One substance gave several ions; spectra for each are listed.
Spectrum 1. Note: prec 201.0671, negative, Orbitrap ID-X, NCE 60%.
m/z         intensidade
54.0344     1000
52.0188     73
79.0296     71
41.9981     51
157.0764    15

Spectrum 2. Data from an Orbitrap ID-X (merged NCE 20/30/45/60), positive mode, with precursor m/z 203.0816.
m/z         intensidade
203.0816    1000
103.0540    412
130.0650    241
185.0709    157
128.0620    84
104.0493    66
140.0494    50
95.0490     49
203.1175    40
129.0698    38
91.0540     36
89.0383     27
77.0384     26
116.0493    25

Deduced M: 202.0744 from 201.0671 as [M-H]-; 202.0743 from 203.0816 as [M+H]+.
Formula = C11H10N2O2
Fragments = from the [M-H]- precursor, 79.0296 C4H3N2-
Name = 4-methyl-3-phenyl-1H-pyrazole-5-carboxylic acid
Smiles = Cc1c(-c2ccccc2)n[nH]c1C(=O)O
